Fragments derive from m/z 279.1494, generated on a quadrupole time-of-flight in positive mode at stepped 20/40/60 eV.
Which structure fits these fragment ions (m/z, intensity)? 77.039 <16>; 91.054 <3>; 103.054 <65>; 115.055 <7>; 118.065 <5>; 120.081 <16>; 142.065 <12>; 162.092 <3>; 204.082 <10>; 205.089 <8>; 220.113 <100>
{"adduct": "[M+H]+", "formula": "C18H18N2O", "smiles": "CC(=O)NCC(c1ccccc1)c1c[nH]c2ccccc12"}
